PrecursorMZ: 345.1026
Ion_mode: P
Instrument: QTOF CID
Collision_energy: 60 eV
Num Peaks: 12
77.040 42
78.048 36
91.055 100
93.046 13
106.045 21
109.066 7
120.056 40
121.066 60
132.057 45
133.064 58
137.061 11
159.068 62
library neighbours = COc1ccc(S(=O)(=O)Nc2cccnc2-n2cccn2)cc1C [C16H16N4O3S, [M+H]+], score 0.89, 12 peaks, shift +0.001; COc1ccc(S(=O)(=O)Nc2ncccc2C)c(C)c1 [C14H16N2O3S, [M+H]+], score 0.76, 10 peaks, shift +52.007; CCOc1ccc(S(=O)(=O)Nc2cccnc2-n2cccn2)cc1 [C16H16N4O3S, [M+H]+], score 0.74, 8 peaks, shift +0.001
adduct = [M+H]+
neutral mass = 344.0943
formula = C16H16N4O3S
fragments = 159.068 C8H7N4+, 121.066 C8H9O+, 91.055 C7H7+, 78.048 C6H6+, 77.040 C6H5+
rdbe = 11
smiles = c1(NS(=O)(=O)c2ccc(OC)cc2C)cccnc1-n1cccn1
